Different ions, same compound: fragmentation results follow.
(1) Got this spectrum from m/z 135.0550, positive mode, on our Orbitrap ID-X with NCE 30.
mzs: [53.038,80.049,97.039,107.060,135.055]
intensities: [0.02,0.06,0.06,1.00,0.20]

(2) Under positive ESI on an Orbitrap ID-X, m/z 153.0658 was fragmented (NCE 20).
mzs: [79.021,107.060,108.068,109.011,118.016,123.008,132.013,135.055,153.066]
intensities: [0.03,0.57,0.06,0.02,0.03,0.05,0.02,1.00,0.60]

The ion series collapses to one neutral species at 152.0583 from 135.0550 as [M+H-H2O]+; 152.0585 from 153.0658 as [M+H]+.
Question: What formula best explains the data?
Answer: C7H8N2O2
Question: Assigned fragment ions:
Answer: from the [M+H]+ precursor, 135.055 C7H7N2O+, 108.068 C6H8N2+, 107.060 C6H7N2+
Question: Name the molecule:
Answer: 3-(Pyrazin-2-yl)propanoic acid
Question: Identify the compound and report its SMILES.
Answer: O=C(O)CCc1cnccn1
